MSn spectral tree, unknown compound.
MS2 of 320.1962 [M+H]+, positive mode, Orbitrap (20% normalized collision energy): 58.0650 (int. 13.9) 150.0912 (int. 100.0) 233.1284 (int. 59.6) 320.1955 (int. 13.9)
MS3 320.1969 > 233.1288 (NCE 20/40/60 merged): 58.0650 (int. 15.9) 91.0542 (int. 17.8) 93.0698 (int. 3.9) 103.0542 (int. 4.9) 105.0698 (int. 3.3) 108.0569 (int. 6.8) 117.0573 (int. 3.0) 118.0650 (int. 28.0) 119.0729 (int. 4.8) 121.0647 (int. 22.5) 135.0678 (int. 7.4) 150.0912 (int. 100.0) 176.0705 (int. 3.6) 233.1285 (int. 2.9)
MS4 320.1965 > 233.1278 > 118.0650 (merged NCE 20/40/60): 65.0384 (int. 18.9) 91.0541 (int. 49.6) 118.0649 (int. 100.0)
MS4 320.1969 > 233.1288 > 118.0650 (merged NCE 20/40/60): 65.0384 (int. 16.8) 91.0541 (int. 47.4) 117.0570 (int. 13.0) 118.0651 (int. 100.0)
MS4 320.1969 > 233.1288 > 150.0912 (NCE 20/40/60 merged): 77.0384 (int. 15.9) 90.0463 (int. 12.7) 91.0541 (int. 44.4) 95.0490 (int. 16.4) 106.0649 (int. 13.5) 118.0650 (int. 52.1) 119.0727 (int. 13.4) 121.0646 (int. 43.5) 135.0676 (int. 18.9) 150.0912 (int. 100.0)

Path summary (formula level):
C17H26N3O3+ -(C4H9NO)-> C13H17N2O2+ -(C5H9NO2)-> C8H8N+
C17H26N3O3+ -(C4H9NO)-> C13H17N2O2+ -(C5H9NO2)-> C8H8N+
C17H26N3O3+ -(C4H9NO)-> C13H17N2O2+ -(C4H5NO)-> C9H12NO+
Neutral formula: C17H25N3O3
2D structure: C1CC1NC(=O)NCC(c1ccccc1OC)N1CCOCC1
